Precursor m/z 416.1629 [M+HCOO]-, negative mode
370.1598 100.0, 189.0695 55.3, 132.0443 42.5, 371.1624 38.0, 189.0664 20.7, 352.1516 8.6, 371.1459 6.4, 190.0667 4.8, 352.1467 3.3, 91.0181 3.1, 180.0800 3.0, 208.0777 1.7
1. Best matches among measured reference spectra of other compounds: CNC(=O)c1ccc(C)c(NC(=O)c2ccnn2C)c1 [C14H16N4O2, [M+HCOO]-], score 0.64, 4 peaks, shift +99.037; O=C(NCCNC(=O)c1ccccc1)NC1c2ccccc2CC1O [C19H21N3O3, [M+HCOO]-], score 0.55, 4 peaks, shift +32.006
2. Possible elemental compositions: C20H22FN3O3 (+0.5 ppm), C17H27Cl2N5 (+0.9 ppm), C15H31ClFN3S2 (+4.0 ppm), C17H26FN3O3S (-8.6 ppm); 71 CHNOPSFCl formulas within 10 ppm
3. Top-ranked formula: C20H22FN3O3
4. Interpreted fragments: 370.1598 C20H21FN3O3-; 189.0664 C10H9N2O2-; 132.0443 C8H6NO-
5. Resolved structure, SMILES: O1CCN(c2ccc(C(=O)Nc3cc(C(=O)NC)ccc3C)cc2F)CC1
6. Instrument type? Bruker timsTOF Pro 2
7. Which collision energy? 40 eV
8. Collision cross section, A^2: 207.9
